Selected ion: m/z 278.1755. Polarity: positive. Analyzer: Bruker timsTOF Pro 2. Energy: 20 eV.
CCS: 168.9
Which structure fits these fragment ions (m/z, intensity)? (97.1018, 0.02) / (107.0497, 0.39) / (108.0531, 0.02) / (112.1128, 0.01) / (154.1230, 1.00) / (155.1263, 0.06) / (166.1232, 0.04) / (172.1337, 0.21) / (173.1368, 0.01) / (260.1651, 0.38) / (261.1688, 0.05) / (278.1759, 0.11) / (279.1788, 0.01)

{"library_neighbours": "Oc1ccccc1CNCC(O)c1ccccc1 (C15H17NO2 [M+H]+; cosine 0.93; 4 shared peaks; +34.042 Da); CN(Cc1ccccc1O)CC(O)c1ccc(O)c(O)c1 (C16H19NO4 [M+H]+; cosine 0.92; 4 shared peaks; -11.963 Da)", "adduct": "[M+H]+", "formula": "C16H23NO3", "neutral_losses": "H2O (water) to 260.1651", "diagnostic_ions": "107.0497 = hydroxybenzyl", "groups": "amide, phenol, alcohol, benzene ring", "smiles": "CN(Cc1ccc(O)cc1)C(=O)CC1CCCCC1O"}
